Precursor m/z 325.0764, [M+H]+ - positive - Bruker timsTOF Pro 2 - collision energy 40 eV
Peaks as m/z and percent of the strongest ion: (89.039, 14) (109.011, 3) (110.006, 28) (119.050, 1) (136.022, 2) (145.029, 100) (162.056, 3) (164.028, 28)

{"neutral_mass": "324.0681", "formula": "C16H12N4O2S", "groups": "amide, benzene ring, furan, thiophene", "smiles": "c12ccccc1cc(C(=O)NCc1nc(-c3cccs3)n[nH]1)o2"}
